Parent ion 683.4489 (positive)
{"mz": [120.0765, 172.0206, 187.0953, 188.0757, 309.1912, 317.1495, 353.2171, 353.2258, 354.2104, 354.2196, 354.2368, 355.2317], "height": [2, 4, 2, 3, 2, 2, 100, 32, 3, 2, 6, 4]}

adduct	[2M+Na]+
neutral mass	330.2307
formula	C20H30N2O2
instrument	Bruker timsTOF Pro 2
collision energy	60 eV
ccs	271.1
